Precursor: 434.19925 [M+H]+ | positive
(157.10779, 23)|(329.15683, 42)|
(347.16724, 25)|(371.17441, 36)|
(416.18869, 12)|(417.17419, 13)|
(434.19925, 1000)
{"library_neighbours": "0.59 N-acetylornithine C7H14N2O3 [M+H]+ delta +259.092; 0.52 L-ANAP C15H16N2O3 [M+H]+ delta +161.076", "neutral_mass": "433.1921", "candidate_formulas": "C25H28N3O2P (+0.1 ppm), C21H33F2NO2S2 (-0.2 ppm), C15H27N7O8 (-0.3 ppm), C23H31NO5S (-0.7 ppm); 67 CHNOPSFCl formulas within 5 ppm", "formula": "C15H27N7O8", "fragments": "329.15683 C12H21N6O5+", "smiles": "NC(N)=NCCCC(N)C(=O)NCC(=O)NC(CC(=O)O)C(=O)NC(CO)C(=O)O", "name": "Arg-gly-asp-ser", "instrument": "Orbitrap ID-X", "collision_energy": "NCE 15%"}
